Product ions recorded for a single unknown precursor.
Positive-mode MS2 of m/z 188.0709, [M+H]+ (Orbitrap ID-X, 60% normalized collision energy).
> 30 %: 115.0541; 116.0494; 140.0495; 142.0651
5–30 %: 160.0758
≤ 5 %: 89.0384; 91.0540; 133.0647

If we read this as [M+H]+, the neutral should be 188.0709 - 1.0073 = 187.0636 Da.
Got 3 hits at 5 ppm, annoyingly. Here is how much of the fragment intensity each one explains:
C11H9NO2 +1.6 ppm, 100%
C6H12F3NS -3.4 ppm, 0%
C8H10FNO3 -4.5 ppm, 1%
Alternative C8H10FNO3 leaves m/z 142.0651 unexplained; C11H9NO2 annotates it as C10H8N+.
On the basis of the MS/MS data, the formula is C11H9NO2 (+1.6 ppm; 8 rings and double bonds).
Fragment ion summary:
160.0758 C10H10NO+, loss of carbon monoxide (CO)
142.0651 C10H8N+, loss of formic acid (or H2O + CO) (CH2O2)
140.0495 C10H6N+, loss of CH4O2
Bond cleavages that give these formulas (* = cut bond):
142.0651 *c1cc(C)c2ccccc2n1
140.0495 *c1cc(C)c2ccccc2n1
Our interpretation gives 4-methylquinoline-2-carboxylic acid (C11H9NO2): Cc1cc(C(=O)O)nc2ccccc12
Compound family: Organoheterocyclic compounds > Quinolines and derivatives
